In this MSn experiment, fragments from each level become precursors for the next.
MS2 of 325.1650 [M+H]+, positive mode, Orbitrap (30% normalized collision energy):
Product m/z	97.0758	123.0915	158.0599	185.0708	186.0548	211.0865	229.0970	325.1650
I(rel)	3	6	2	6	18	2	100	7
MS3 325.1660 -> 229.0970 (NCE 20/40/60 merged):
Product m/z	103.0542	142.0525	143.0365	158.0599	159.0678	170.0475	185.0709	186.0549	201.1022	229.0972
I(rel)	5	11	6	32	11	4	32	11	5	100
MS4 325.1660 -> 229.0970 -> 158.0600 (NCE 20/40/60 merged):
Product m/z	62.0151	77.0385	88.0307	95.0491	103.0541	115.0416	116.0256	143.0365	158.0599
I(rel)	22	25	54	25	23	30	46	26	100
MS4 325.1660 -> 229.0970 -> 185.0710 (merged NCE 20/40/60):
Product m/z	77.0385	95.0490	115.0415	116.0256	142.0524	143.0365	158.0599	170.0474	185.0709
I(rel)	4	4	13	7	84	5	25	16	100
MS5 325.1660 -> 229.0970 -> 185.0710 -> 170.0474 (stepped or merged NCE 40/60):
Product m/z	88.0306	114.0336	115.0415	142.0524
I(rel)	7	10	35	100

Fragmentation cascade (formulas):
C18H21N4O2+ -(C5H8N2)-> C13H13N2O2+ -(C3H5NO)-> C10H8NO+
C18H21N4O2+ -(C5H8N2)-> C13H13N2O2+ -(C2H4O)-> C11H9N2O+ -(CH3)-> C10H6N2O+
1. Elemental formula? C18H20N4O2
2. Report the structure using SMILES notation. COc1ccc2nccc(C(=O)NCCn3nc(C)cc3C)c2c1
